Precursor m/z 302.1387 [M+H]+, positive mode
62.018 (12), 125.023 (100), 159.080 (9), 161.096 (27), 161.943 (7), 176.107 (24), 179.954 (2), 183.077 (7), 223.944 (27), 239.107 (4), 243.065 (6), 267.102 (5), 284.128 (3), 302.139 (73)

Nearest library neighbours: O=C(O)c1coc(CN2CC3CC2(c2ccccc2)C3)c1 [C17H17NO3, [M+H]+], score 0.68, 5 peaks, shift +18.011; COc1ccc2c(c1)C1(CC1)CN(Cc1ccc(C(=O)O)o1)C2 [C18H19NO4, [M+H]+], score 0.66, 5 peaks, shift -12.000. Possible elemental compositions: C17H19NO4 (+0.1 ppm), C9H21ClFN5O3 (-0.9 ppm), C9H23N3O6S (+2.2 ppm), C12H19F4NO3 (+4.4 ppm), C18H20FNS (+4.6 ppm); 16 CHNOPSFCl formulas within 5 ppm. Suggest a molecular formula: C17H19NO4. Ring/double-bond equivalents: 9. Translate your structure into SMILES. O(C)c1cccc(C2CCCN2Cc2cc(C(=O)O)co2)c1. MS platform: Orbitrap ID-X. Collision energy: NCE 20.
